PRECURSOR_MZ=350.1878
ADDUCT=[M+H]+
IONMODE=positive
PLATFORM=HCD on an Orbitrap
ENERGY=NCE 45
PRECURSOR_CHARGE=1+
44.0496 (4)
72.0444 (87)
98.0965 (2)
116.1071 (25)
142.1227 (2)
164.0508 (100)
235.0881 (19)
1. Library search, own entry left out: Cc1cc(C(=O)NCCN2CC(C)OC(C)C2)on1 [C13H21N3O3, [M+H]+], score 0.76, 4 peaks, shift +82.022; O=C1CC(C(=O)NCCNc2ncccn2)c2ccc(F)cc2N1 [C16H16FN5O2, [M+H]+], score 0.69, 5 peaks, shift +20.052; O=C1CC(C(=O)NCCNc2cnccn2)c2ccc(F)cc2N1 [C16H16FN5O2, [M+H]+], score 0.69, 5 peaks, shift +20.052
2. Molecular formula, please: C18H24FN3O3
3. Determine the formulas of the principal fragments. 164.0508 C9H7FNO+, 116.1071 C6H14NO+, 72.0444 C3H6NO+
4. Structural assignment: CC1(C)CN(CCNC(=O)C2CC(=O)Nc3cc(F)ccc32)CCO1
